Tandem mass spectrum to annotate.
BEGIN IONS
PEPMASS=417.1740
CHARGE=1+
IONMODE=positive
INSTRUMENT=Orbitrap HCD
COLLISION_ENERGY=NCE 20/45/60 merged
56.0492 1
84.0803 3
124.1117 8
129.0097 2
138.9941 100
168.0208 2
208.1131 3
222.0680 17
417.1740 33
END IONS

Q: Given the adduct [M+H]+, what is the neutral mass? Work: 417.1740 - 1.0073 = 416.1667 Da.
5 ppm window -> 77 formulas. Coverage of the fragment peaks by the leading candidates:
C23H26ClFN2O2 +0.1 ppm, 100%
C18H23F3N4O4 -1.0 ppm, 100%
C21H22F2N4O3 +1.7 ppm, 100%
On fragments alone C23H26ClFN2O2 and C18H23F3N4O4 are a draw. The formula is C23H26ClFN2O2 (+0.1 ppm, RDBE 11).
Fragment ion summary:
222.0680 C12H13ClNO+, loss of C11H14FNO
124.1117 C8H14N+, loss of C15H13ClFNO2
84.0803 C5H10N+, loss of C18H17ClFNO2; tetrahydropyridinium (piperidine type)
We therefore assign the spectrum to O=C(c1ccc(Cl)cc1)N1CCC(N2CCC(Oc3ccccc3F)CC2)CC1, a compound of formula C23H26ClFN2O2.
